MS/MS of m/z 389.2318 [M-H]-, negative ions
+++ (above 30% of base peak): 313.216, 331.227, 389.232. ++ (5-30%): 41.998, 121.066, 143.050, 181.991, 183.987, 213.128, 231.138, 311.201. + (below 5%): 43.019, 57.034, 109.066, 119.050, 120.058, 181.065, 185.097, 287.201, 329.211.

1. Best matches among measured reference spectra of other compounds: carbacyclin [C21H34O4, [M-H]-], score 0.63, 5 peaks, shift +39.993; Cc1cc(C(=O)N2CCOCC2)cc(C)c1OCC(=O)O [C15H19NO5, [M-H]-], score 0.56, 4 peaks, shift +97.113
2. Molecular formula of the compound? C23H34O5
3. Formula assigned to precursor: C23H33O5-
4. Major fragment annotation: 331.227 C21H31O3-; 313.216 C21H29O2-; 213.128 C15H17O-
5. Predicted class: Phenoxyacetic acid derivatives
6. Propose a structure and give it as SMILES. CCCCCC(O)CCC1C(O)CC2Cc3c(cccc3OCC(=O)O)CC21
7. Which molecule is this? Treprostinil
8. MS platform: Orbitrap ID-X, MSn scans merged into one pseudo-MS2
9. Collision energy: stepped or merged NCE 20/40/45/60
